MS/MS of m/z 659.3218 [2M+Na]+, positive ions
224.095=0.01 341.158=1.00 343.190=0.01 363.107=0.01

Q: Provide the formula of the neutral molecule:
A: C14H21F3N4O
Q: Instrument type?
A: Bruker timsTOF Pro 2
Q: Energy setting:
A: 60 eV
Q: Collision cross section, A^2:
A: 223.5
